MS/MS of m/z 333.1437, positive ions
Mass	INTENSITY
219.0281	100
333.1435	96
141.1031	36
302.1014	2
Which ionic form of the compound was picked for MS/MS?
[M+H]+
Mass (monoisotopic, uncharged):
332.1359
What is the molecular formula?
C18H21FN2OS
Formula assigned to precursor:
C18H22FN2OS+
Annotation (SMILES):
CNCC1CCN(C(=O)c2cc(C)c(-c3ccc(F)cc3)s2)C1
MS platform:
Bruker timsTOF Pro 2
Collision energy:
20 eV
Collision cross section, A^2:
184.8
